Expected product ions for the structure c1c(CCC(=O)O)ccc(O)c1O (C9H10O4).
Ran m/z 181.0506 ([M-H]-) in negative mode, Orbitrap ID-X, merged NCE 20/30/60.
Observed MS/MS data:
MEDIUM (5-30%): [41.0029 [C2HO-] 93.0343 [C6H5O-] 109.0292 [C6H5O2-] 121.0293 [C7H5O2-] 135.0450 [C8H7O2-]]
LARGE (30-100%): [59.0135 [C2H3O2-] 137.0606 [C8H9O2-] 181.0505 [C9H9O4-]]
